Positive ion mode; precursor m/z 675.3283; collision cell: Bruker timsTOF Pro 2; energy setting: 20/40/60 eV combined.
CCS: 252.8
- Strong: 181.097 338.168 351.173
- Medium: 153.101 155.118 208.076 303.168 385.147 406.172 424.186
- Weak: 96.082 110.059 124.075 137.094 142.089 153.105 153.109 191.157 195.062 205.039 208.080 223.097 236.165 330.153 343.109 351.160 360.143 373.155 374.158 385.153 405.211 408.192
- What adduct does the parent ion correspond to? [2M+H]+
- Which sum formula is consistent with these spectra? C17H21F2N3O2
- SMILES: CN1CC2C(CCCN2C(=O)NC(c2ccccc2)C(F)F)C1=O
